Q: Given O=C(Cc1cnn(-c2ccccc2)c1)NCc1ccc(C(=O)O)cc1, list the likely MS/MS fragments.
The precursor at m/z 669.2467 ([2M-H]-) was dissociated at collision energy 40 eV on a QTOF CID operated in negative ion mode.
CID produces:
strong (>30%): 334.1212
medium (5-30%): 157.0757 290.1287
weak (<5%): 183.0553
CCS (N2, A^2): 246.5
